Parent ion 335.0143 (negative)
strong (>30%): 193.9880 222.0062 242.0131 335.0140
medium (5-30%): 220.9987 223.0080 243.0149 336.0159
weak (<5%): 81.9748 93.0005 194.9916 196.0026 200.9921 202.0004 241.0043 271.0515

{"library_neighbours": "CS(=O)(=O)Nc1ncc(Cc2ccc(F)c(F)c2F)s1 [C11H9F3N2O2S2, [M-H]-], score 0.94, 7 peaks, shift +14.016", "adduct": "[M-H]-", "formula": "C12H11F3N2O2S2", "fragments": "241.0043 C10H4F3N2S-; 220.9987 C10H3F2N2S-; 81.9748 C3NS-", "smiles": "CCS(=O)(=O)Nc1ncc(Cc2ccc(F)c(F)c2F)s1", "instrument": "Bruker timsTOF Pro 2", "collision_energy": "stepped 20/40/60 eV", "ccs": "181.2"}
